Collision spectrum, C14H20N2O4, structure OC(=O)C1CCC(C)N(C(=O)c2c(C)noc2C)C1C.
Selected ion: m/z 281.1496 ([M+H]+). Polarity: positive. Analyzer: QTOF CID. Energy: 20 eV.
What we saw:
mzs: [82.0293,112.1127,124.0399,140.1077,158.1184,263.1400,281.1510]
intensities: [9,7,100,35,11,3,19]
annotation: ["C4H4NO+","C7H14N+","C6H6NO2+","C8H14NO+","C8H16NO2+","C14H19N2O3+","C14H21N2O4+"]
CCS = 159.2
